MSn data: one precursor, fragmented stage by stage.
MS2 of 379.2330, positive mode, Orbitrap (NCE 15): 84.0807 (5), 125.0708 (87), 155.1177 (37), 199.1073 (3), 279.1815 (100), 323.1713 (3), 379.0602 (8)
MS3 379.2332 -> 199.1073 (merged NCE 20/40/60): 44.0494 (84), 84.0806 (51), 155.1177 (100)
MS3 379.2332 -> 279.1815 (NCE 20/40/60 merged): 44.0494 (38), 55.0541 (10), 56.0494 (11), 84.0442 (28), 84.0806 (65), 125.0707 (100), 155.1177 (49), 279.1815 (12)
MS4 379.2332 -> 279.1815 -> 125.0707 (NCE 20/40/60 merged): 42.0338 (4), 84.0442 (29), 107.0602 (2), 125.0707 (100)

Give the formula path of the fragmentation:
C19H31N4O4+ -(C10H16N2O)-> C9H15N2O3+
C19H31N4O4+ -(C5H8O2)-> C14H23N4O2+ -(C8H14N2O)-> C6H9N2O+
Adduct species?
[M+H]+
Formula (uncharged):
C19H30N4O4
Elucidated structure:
Cc1cc(OC2CCN(C(=O)C(C)NC(=O)OC(C)(C)C)CC2)nc(C)n1
